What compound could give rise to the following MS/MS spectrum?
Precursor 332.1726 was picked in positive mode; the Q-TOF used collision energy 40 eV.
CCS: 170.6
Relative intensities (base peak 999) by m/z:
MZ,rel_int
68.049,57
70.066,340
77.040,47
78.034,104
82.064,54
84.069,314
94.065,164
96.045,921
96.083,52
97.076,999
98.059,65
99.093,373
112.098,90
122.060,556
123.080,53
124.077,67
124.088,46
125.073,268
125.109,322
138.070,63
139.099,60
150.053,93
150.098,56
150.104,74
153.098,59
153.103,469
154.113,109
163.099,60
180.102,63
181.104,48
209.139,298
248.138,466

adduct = [M+H]+
neutral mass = 331.1644
precursor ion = C16H22N5O3+
formula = C16H21N5O3
rdbe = 9
groups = amide; tertiary amine; pyridine; piperazine
smiles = Cc1nc(CN2CCN(C(=O)C(C)Oc3cccnc3)CC2)no1
